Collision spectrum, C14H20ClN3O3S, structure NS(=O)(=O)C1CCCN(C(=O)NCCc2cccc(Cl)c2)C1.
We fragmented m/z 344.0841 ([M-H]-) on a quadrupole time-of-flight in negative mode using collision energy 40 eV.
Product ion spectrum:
**large (>30%)** 163.055
**medium (5-30%)** 79.981; 78.973
CCS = 179.2
